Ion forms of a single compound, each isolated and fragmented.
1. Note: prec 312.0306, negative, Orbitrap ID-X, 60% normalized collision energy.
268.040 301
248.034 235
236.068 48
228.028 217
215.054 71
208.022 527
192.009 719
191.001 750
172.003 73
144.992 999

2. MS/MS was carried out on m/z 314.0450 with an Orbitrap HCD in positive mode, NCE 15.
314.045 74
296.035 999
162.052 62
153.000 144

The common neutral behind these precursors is 313.0379 from 312.0306 as [M-H]-; 313.0377 from 314.0450 as [M+H]+.
Q: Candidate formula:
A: C14H10F3NO2S
Q: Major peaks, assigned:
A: from the [M+H]+ precursor, 296.035 C14H9F3NOS+, 162.052 C7H7F3N+, 153.000 C7H5O2S+
Q: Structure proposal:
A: Nc1cc(C(F)(F)F)ccc1Sc1ccccc1C(=O)O
